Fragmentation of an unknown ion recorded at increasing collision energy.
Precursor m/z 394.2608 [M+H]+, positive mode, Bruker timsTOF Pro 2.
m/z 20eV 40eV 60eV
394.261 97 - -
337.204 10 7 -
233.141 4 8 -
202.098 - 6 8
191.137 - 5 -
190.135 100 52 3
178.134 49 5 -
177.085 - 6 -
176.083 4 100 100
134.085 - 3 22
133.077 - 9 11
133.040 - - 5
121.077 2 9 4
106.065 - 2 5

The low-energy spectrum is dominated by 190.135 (C11H16N3+), the high-energy spectrum by 176.083 (C9H10N3O+).
Fragments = 190.135 C11H16N3+, 178.134 C10H16N3+, 176.083 C9H10N3O+, 134.085 C8H10N2+, 133.077 C8H9N2+
Formula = C23H31N5O
Smiles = CN1CCN(c2ccc(CNC(=O)N3CCC(Cc4ccccc4)C3)cn2)CC1
